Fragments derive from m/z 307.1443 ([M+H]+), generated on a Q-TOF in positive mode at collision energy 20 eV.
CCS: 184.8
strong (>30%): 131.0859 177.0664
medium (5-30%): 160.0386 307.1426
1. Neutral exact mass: 306.1368
2. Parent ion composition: C19H19N2O2+
3. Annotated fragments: 177.0664 C9H9N2O2+, 160.0386 C9H6NO2+, 131.0859 C10H11+
4. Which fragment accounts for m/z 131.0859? C10H11+
5. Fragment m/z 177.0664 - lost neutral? C10H10
6. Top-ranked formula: C19H18N2O2
7. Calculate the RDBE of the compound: 12
8. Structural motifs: amide; lactam; benzene ring
9. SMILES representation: Cc1ccc2c(c1)CCC2NC(=O)c1cccc2c1CNC2=O
